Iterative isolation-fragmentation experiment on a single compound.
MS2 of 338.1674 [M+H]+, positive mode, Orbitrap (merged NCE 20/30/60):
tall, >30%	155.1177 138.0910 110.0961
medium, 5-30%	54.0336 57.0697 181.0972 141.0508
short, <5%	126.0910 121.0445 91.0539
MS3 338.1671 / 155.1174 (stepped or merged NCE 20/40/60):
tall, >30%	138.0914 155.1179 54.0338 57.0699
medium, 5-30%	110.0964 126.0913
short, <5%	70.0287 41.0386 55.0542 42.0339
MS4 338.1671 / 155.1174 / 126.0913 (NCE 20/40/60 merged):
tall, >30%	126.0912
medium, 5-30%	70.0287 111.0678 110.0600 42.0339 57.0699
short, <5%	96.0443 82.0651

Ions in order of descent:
C17H22F2N3O2+, minus C9H7F2NO gives C8H15N2O+, minus CH3N gives C7H12NO+
FORMULA	C17H21F2N3O2
SMILES	CC(NC(=O)NCc1nc(C(C)(C)C)co1)c1cccc(F)c1F
NAME	3-[(4-tert-butyl-1,3-oxazol-2-yl)methyl]-1-[1-(2,3-difluorophenyl)ethyl]urea
